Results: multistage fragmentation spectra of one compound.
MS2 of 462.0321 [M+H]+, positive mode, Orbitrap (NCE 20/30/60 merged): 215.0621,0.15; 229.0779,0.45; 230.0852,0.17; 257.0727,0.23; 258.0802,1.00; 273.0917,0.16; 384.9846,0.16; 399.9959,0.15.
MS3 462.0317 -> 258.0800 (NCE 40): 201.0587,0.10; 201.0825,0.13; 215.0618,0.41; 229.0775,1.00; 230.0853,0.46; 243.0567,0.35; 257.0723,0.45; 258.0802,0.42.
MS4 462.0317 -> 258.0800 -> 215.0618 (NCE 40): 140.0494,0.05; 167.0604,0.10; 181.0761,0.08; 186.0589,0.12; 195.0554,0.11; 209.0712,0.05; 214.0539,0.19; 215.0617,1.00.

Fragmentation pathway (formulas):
C16H18FIN3O4+ -(C2H7INO2)-> C14H11FN2O2+ -(C2H3O)-> C12H8FN2O+
Question: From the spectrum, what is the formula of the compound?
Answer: C16H17FIN3O4
Question: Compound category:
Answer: Pyridines and derivatives / Pyridinecarboxylic acids and derivatives
Question: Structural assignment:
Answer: Cc1cc(C(=O)NOCCO)c(Nc2ccc(I)cc2F)n(C)c1=O
